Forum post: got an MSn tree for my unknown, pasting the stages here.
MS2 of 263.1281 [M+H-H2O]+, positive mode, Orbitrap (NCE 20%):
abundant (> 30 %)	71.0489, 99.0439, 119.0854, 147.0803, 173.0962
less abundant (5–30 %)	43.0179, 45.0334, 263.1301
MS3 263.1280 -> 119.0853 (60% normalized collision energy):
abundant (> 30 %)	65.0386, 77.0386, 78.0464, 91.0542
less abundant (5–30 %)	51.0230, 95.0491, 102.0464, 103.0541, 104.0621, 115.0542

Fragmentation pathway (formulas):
C15H19O4+ -(C6H8O4)-> C9H11+
- Which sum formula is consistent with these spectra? C15H20O5
- What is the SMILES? C=C(CO)C12OC1C1(C)C(=CC2=O)C(O)C(O)CC1C
